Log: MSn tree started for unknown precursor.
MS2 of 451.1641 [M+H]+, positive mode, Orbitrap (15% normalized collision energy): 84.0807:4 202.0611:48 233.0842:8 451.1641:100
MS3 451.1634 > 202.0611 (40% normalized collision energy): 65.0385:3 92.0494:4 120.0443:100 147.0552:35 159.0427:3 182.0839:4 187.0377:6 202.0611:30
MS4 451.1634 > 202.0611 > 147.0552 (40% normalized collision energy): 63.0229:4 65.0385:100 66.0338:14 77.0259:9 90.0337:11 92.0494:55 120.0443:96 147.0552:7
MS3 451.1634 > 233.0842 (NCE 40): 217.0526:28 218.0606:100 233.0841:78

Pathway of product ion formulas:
C23H24ClN6O2+ -(C13H16ClN3)-> C10H8N3O2+ -(C2HNO)-> C8H7N2O+
C23H24ClN6O2+ -(C10H10N4O2)-> C13H14ClN2+
Q: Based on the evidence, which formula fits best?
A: C23H23ClN6O2
Q: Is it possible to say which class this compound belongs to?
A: Triazoles
Q: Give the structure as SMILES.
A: COc1ccc(-n2nccn2)c(C(=O)N2CCCC2(C)c2nc3c(C)c(Cl)ccc3[nH]2)c1
Q: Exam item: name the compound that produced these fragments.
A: Nemorexant
